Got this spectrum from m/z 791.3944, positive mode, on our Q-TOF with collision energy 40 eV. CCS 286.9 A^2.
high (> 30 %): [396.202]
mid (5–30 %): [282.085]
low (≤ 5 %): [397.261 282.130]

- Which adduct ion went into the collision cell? [2M+H]+
- What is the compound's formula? C19H24F3N5O
- Formula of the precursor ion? C38H49F6N10O2+
- Give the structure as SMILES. C(F)(F)(F)c1ccc(-n2ncc(C(=O)N3CCC(CNC)C3)c2C(C)C)nc1
